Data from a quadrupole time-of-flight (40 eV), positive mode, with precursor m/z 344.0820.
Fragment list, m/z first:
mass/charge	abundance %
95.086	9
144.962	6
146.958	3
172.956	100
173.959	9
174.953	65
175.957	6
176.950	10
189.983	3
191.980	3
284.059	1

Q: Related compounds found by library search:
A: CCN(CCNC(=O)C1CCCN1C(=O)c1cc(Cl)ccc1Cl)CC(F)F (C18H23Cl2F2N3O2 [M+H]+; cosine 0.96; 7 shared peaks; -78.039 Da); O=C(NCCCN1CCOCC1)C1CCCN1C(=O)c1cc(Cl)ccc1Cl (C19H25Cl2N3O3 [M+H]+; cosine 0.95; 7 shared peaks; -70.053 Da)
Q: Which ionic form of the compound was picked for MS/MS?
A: [M+H]+
Q: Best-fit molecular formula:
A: C16H19Cl2NO3
Q: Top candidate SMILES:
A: COC(=O)C1(NC(=O)c2cc(Cl)ccc2Cl)CCCCCC1
